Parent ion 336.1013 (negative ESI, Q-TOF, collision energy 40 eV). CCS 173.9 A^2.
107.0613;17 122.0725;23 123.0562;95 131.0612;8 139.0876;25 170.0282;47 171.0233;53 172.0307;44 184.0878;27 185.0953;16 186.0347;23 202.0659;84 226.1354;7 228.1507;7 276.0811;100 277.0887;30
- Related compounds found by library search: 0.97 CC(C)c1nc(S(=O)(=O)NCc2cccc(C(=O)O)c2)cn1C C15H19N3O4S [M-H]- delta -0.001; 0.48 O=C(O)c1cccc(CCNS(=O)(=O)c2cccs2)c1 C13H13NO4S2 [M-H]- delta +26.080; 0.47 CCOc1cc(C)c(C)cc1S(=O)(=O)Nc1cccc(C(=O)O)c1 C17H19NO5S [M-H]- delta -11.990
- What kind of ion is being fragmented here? [M-H]-
- Formulas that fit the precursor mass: C15H19N3O4S (-3.1 ppm), C11H18F2N5O3P (-8.8 ppm), C12H18ClF2N5O2 (-9.3 ppm); 69 CHNOPSFCl formulas within 10 ppm
- Formula: C15H19N3O4S
- Looking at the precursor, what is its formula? C15H18N3O4S-
- Write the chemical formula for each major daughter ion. 276.0811 C13H14N3O2S-; 172.0307 C6H8N2O2S-; 171.0233 C6H7N2O2S-; 170.0282 C7H8NO2S-; 107.0613 C6H7N2-
- Detected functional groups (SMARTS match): carboxylic acid, sulfonamide, benzene ring, imidazole
- Candidate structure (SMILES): CC(C)c1nc(S(=O)(=O)NCc2ccc(C(=O)O)cc2)cn1C
- Molecule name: 4-{[1-methyl-2-(propan-2-yl)-1H-imidazole-4-sulfonamido]methyl}benzoic acid
